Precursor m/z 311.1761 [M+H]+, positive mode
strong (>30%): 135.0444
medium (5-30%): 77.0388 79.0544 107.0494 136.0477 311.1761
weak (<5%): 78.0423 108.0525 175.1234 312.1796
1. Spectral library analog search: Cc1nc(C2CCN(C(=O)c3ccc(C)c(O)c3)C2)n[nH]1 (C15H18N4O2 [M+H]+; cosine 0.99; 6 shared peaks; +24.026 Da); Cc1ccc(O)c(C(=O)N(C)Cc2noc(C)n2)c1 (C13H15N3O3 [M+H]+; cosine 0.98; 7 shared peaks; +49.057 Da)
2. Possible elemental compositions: C16H23FN2O3 (-1.4 ppm), C10H24FN6O2P (+1.9 ppm), C19H22N2O2 (+2.2 ppm); 25 CHNOPSFCl formulas within 10 ppm
3. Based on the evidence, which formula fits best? C19H22N2O2
4. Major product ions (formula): 135.0444 C8H7O2+; 107.0494 C7H7O+; 77.0388 C6H5+
5. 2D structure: c1c(C)cccc1N1CCN(C(=O)c2ccc(C)c(O)c2)CC1
6. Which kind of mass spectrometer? Bruker timsTOF Pro 2
7. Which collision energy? stepped 20/40/60 eV
8. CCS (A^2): 183.2
